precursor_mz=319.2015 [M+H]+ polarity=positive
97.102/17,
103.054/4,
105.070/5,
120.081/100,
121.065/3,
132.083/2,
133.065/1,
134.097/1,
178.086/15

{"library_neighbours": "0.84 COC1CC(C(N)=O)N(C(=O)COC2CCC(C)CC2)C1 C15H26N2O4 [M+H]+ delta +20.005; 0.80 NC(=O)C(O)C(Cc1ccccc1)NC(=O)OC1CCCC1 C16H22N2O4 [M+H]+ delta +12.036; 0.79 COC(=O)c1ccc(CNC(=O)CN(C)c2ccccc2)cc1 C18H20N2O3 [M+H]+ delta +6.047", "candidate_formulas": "C18H26N2O3 (-0.4 ppm), C17H31ClO3 (-6.1 ppm), C14H22N8O (+8.1 ppm); 17 CHNOPSFCl formulas within 10 ppm", "formula": "C18H26N2O3", "fragments": "178.086 C10H12NO2+, 120.081 C8H10N+, 105.070 C8H9+, 103.054 C8H7+, 97.102 C7H13+", "rdbe": "7", "smiles": "CC1CCCC(OCC(=O)NC(Cc2ccccc2)C(N)=O)C1", "instrument": "Bruker timsTOF Pro 2", "collision_energy": "40 eV", "ccs": "179.7"}
